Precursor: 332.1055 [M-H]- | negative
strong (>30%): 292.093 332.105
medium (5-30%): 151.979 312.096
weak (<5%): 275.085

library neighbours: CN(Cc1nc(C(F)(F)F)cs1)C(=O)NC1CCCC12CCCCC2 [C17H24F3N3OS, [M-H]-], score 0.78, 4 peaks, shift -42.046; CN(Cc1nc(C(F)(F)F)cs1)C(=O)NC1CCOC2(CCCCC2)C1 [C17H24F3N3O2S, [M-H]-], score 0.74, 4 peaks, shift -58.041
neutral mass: 333.1123
candidate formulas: C14H18F3N3OS (+1.5 ppm), C12H20F4NO3P (+3.3 ppm), C9H13F2N9O3 (+5.5 ppm), C9H19N9OS2 (-7.9 ppm); 68 CHNOPSFCl formulas within 10 ppm
formula: C14H18F3N3OS
fragments: 292.093 C14H15FN3OS-; 151.979 C4HF3NS-
smiles: CN(Cc1nc(C(F)(F)F)cs1)C(=O)NCC1CC=CCC1
instrument: Bruker timsTOF Pro 2
collision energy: 20 eV
ccs: 172.8
